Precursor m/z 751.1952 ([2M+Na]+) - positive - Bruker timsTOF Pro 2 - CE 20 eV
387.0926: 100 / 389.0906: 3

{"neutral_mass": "364.1028", "formula": "C16H20N4O2S2"}
